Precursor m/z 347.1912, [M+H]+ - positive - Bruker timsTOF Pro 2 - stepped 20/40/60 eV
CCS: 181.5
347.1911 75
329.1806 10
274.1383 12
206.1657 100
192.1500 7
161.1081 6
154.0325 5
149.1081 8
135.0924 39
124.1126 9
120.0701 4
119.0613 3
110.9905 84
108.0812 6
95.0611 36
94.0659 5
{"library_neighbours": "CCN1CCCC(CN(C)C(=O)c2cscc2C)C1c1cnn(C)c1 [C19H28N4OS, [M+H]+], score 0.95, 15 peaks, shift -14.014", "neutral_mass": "346.1827", "formula": "C18H26N4OS", "precursor_ion": "C18H27N4OS+", "groups": "amide; tertiary amine; piperidine; thiophene; pyrazole", "smiles": "CCN1CCCC(CN(C)C(=O)c2cccs2)C1c1cnn(C)c1"}
